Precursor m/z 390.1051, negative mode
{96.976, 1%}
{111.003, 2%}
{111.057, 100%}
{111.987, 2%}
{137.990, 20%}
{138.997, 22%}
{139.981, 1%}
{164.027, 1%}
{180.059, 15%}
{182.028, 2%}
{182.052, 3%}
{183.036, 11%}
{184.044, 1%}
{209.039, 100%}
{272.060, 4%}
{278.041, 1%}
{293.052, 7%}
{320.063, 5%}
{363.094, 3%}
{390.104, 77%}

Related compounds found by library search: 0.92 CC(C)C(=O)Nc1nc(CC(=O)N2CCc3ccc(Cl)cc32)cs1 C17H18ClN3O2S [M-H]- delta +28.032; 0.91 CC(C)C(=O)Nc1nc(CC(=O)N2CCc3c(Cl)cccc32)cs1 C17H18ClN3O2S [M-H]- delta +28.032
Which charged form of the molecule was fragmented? [M-H]-
Which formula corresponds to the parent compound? C19H22ClN3O2S
Write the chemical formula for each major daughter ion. 320.063 C15H15ClN3OS-; 293.052 C14H14ClN2OS-; 209.039 C9H9N2O2S-; 180.059 C10H11ClN-; 138.997 C5H3N2OS-
Which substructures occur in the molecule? amide; benzene ring; thiazole; aryl chloride
What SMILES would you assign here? CC1(C)CN(C(=O)Cc2csc(NC(=O)C(C)C)n2)c2cccc(Cl)c21
Identify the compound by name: N-{4-[2-(4-chloro-3,3-dimethyl-2,3-dihydro-1H-indol-1-yl)-2-oxoethyl]-1,3-thiazol-2-yl}-2-methylpropanamide
Instrument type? Bruker timsTOF Pro 2
CE: 40 eV
Collision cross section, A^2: 194.6
